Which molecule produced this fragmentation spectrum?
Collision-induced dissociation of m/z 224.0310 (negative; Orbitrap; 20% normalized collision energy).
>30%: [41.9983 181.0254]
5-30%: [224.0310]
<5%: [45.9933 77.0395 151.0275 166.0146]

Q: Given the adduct [M-H]-, what is the neutral mass? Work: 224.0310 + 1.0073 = 225.0383 Da.
Entry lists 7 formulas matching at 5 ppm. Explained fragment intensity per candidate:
C6H9F2N3O2S -0.3 ppm, 100%
C8H7N3O5 -1.3 ppm, 100%
C7H13FNO2PS -2.6 ppm, 94%
C9H8FN3OS +4.7 ppm, 70%
Equal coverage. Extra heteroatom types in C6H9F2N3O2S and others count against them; C8H7N3O5 stands (-1.3 ppm, RDBE 7).
Explaining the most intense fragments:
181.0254 C7H5N2O4-, loss of isocyanic acid (CHNO)
166.0146 C7H4NO4-, loss of CH2N2O
151.0275 C7H5NO3-, loss of CHN2O2
41.9983 CNO-, loss of C7H6N2O4; cyanate
The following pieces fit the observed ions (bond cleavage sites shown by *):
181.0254 *c1cc([N+](=O)[O-])cc([N+](=O)[O-])c1C
Which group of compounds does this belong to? Toluenes
It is dinitolmide, C8H7N3O5; SMILES string Cc1c(C(N)=O)cc([N+](=O)[O-])cc1[N+](=O)[O-].
